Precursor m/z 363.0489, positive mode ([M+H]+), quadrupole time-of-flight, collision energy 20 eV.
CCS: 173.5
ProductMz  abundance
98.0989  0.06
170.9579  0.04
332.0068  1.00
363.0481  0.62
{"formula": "C12H19BrN4O2S", "smiles": "CNCC1CCN(S(=O)(=O)c2cc(Br)cnc2N)CC1"}
